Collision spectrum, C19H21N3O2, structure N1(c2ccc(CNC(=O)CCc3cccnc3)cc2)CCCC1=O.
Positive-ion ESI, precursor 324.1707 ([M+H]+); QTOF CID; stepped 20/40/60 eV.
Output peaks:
[69.0334, 3%] "C4H5O+"
[91.0542, 2%] "C7H7+"
[106.0654, 25%] "C7H8N+"
[118.0655, 3%] "C8H8N+"
[119.0732, 4%] "C8H9N+"
[131.0859, 8%] "C10H11+"
[134.0599, 3%] "C8H8NO+"
[144.0808, 2%] "C10H10N+"
[146.0962, 3%] "C10H12N+"
[162.0920, 5%] "C10H12NO+"
[163.0885, 4%] "C9H11N2O+"
[174.0917, 100%] "C11H12NO+"
[324.1711, 72%] "C19H22N3O2+"
